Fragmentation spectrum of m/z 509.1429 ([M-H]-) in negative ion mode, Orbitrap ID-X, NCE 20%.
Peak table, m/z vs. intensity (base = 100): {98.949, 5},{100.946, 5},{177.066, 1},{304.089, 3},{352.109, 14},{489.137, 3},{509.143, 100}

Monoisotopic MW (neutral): 510.1515. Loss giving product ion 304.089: C8H9F2NO3. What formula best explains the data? C26H21F3N4O4. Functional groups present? amide, benzene ring, pyridine, aryl fluoride. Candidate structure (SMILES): O=C(Nc1cc(Oc2cc(F)c(NC(=O)C3(C(=O)Nc4ccc(F)cc4)CC3)cc2F)ccn1)C1CC1. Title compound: Altiratinib.
